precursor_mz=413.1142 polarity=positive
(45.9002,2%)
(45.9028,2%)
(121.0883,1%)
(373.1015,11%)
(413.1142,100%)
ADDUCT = [M+H]+
NEUTRAL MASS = 412.1068
FORMULA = C19H19F3N2O3S
FRAGMENTS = 373.1015 C19H18FN2O3S+
SMILES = Cc1ccc(N2CC(CNS(=O)(=O)c3cccc(C(F)(F)F)c3)CC2=O)cc1
INSTRUMENT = Orbitrap ID-X
COLLISION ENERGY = 20% (normalized)
